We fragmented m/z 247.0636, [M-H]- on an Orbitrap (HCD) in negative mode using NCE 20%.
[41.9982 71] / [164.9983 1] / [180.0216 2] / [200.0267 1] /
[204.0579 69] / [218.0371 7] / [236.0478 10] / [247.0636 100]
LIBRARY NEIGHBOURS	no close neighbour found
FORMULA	C13H13ClN2O
PRECURSOR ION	C13H12ClN2O-
FRAGMENTS	218.0371 C12H9ClNO-; 204.0579 C12H11ClN-; 41.9982 CNO-
DIAGNOSTIC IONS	41.9982 = cyanate
CLASS	Carbazoles
GROUPS	amide; benzene ring; indole; aryl chloride
SMILES	NC(=O)C1CCCc2c1[nH]c1ccc(Cl)cc21
